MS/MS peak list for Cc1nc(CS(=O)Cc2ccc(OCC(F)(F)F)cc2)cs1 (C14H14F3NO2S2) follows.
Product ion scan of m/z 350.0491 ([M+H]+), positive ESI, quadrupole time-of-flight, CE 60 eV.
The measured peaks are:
77.039   11
78.047   28
83.011   7
91.054   6
106.041   11
107.049   71
109.045   2
113.029   3
189.053   100
CCS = 165.6
